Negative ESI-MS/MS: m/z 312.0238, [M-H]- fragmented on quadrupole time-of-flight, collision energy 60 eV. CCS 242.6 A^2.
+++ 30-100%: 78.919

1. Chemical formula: C13H16BrNO3
2. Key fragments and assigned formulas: 78.919 Br-
3. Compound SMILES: CC(C)CC(NC(=O)c1cccc(Br)c1)C(=O)O
